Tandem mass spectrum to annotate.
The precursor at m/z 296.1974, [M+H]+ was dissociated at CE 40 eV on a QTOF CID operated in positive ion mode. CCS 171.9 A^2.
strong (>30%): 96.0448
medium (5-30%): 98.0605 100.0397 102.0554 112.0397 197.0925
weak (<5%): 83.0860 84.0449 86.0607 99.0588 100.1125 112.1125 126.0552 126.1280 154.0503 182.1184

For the [M+H]+ case the neutral comes to 296.1974 - 1.0073 = 295.1901 Da.
For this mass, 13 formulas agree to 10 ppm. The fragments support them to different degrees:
C8H25N9OS -0.5 ppm, 16%
C15H25N3O3 +1.8 ppm, 99%
C12H26FN3O4 -2.1 ppm, 15%
C9H26N7O2P +5.3 ppm, 37%
C8H22FN9O2 +7.0 ppm, 37%
Formula C15H25N3O3 matches the most product ion signal (+1.8 ppm, 5 rings plus double bonds).
Diagnostic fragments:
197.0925 C9H13N2O3+, loss of C6H13N
112.0397 C5H6NO2+, loss of C10H20N2O
102.0554 C4H8NO2+, loss of C11H18N2O
100.0397 C4H6NO2+, loss of C11H20N2O
98.0605 C5H8NO+, loss of C10H18N2O2
96.0448 C5H6NO+, loss of C10H20N2O2
83.0860 C6H11+, loss of C9H15N3O3
Compound: C(OCC(=O)NCCN1CCCC1(C)C)c1ncc(C)o1; Formula: C15H25N3O3
